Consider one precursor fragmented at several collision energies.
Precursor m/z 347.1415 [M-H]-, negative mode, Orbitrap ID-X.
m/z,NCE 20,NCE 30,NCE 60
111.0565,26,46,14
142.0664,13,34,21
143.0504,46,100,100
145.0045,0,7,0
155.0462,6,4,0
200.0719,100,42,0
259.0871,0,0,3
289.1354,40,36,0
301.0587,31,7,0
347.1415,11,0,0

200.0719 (C12H10NO2-) dominates at low energy and 143.0504 (C10H7O-) at high energy.
Empirical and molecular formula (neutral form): C21H20N2O3
Structure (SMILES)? CCOc1cccc(C=NNC(=O)COc2ccc3ccccc3c2)c1
